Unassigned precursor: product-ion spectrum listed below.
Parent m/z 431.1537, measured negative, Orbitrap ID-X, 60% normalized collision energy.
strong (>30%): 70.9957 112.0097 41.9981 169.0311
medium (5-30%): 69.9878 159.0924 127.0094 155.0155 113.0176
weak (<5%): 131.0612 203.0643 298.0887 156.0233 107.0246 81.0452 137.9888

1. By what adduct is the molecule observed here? [M-H]-
2. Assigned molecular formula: C24H24N4O2S
3. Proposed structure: CC(=O)N(Cc1ccccc1)c1nc(C)c(C(=O)NCCc2c[nH]c3ccccc23)s1
